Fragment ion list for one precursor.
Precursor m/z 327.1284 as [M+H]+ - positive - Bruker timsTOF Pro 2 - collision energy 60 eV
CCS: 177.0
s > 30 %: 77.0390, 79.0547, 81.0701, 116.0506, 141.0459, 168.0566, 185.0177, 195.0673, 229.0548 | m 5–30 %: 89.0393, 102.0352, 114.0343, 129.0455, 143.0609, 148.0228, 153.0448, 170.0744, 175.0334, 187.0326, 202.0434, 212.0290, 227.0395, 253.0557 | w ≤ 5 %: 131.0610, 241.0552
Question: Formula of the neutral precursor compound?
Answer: C17H18N4OS
Question: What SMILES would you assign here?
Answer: c1ccc(-n2ncc3c(SCC4CCCCO4)ncnc32)cc1
Question: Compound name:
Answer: 4-{[(oxan-2-yl)methyl]sulfanyl}-1-phenyl-1H-pyrazolo[3,4-d]pyrimidine
